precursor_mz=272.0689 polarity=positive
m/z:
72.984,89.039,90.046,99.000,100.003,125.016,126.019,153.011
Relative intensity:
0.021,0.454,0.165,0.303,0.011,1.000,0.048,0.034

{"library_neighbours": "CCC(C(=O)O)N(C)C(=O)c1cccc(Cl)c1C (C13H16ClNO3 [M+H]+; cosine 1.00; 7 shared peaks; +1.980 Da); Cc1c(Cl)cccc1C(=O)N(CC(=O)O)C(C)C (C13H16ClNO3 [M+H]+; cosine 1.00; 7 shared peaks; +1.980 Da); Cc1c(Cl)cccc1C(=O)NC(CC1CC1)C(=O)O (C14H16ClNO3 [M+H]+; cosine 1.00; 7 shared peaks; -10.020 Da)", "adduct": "[M+H]+", "candidate_formulas": "C12H14ClNO4 (+1.8 ppm), C11H14NO5P (+2.5 ppm), C8H15F2N3OS2 (-3.1 ppm), C10H11ClFN5O (-7.4 ppm); 33 CHNOPSFCl formulas within 10 ppm", "formula": "C12H14ClNO4", "diagnostic_ions": "125.016 = chlorobenzyl", "groups": "carboxylic acid; amide; alcohol; benzene ring; aryl chloride", "smiles": "Cc1c(Cl)cccc1C(=O)NCC(C)(O)C(=O)O", "instrument": "Bruker timsTOF Pro 2", "collision_energy": "60 eV", "ccs": "159.0"}
